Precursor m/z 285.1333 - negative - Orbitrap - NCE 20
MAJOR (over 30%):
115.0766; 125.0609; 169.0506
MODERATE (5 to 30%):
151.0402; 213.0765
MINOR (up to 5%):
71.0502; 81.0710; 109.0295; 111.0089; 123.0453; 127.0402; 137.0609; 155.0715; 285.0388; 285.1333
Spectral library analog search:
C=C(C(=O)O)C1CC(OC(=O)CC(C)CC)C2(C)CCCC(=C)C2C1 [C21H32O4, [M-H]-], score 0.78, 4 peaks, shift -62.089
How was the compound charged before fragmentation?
[M-H]-
Which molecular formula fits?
C14H22O6
Calculate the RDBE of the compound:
4
Compound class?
Fatty alcohols
Compound:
methyl 2-ethyl-4-[(3R,4R,5S)-5-hydroxy-4,5-dimethyl-2-oxooxolan-3-yl]-2-methyl-3-oxobutanoate
Can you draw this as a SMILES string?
CCC(C)(C(=O)CC1C(=O)OC(C)(O)C1C)C(=O)OC
